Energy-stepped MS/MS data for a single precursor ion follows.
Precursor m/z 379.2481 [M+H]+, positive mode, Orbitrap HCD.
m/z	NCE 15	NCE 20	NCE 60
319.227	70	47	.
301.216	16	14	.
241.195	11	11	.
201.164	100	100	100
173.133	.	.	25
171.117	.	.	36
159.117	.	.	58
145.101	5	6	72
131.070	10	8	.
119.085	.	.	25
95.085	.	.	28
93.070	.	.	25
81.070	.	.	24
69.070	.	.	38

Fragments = 319.227 C20H31O3+, 301.216 C20H29O2+, 241.195 C18H25+, 201.164 C15H21+, 173.133 C13H17+, 171.117 C13H15+, 159.117 C12H15+, 145.101 C11H13+
Formula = C22H34O5
Class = Prenol lipids / Diterpenoids
Np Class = Terpenoids > Diterpenoids
Name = 17-Acetoxygrindelic acid
Smiles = CC(=O)OCC1=CCC2C(C)(C)CCCC2(C)C12CCC(C)(CC(=O)O)O2
